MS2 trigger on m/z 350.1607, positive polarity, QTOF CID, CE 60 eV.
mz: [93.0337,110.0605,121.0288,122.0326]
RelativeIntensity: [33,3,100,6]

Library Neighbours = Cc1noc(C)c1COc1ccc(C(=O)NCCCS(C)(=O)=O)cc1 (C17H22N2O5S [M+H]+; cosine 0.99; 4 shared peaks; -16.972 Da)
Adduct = [M+H]+
Neutral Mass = 349.1525
Formula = C18H23NO6
Groups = carboxylic acid, amide, alcohol, benzene ring, piperidine
Smiles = O=C(c1ccc(OC2CCOCC2)cc1)N1CCC(O)(C(=O)O)CC1
